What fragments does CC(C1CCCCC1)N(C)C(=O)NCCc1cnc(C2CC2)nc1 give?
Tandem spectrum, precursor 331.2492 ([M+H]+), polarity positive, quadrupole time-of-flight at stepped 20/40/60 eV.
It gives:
* 97.0769 = 4 = C5H9N2+
* 134.0846 = 25 = C8H10N2+
* 147.0923 = 40 = C9H11N2+
* 190.0984 = 55 = C10H12N3O+
* 221.1402 = 24 = C11H17N4O+
* 331.2500 = 100 = C19H31N4O+
